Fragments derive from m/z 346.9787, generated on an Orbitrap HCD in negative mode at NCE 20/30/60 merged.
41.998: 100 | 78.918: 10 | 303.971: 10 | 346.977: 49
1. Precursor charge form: [M-H]-
2. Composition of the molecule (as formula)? C13H9BrN4O3
3. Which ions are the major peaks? 303.971 C12H7BrN3O2-; 78.918 Br-; 41.998 CNO-
4. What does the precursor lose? CHNO (isocyanic acid) to 303.971
5. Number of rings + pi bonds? 11
6. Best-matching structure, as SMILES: O=C1CN(N=Cc2ncc(-c3ccc(Br)cc3)o2)C(=O)N1
7. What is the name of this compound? Azumolene
